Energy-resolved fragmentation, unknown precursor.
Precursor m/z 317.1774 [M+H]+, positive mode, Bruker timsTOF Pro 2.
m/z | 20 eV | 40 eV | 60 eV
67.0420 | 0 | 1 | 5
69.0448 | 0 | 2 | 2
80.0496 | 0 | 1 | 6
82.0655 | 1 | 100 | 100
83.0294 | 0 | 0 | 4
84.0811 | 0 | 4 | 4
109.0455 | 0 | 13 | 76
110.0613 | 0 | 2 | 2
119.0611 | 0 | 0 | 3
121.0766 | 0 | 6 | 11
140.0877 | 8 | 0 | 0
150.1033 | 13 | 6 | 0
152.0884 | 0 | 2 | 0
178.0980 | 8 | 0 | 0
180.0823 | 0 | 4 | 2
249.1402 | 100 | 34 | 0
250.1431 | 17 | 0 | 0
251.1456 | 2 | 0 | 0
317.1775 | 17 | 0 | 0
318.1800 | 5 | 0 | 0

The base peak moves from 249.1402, C14H18FN2O+, at the lowest energy to 82.0655, C5H8N+, at the highest.
{"fragments": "249.1402 C14H18FN2O+; 109.0455 C7H6F+; 82.0655 C5H8N+", "formula": "C17H21FN4O", "smiles": "CN(Cc1ccccc1F)C(=O)CN1CCCC1c1ncc[nH]1"}
